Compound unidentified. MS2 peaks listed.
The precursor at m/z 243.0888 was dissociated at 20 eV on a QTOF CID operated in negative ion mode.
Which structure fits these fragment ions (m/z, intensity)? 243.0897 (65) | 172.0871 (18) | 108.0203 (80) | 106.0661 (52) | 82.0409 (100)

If [M-H]- is correct, the neutral compound is 243.0888 + 1.0073 = 244.0961 Da.
Searched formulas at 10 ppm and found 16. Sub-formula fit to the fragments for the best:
C12H12N4O2 +0.2 ppm, 100%
C7H13ClN8 +3.7 ppm, 93%
C9H13FN4O3 -4.5 ppm, 100%
C10H17N2O3P -6.6 ppm, 100%
Parsimony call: C12H12N4O2 (+0.2 ppm, RDBE 9) beats C9H13FN4O3, which covers the fragments equally but needs more heteroatom kinds.
Fragment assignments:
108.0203 C4H2N3O-, loss of C8H9NO
106.0661 C7H8N-, loss of C5H3N3O2
82.0409 C3H4N3-, loss of C9H7NO2
The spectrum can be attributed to N'-(3-methylphenyl)-N-(1H-pyrazol-3-yl)ethanediamide, C12H12N4O2, Cc1cccc(NC(=O)C(=O)Nc2cc[nH]n2)c1.
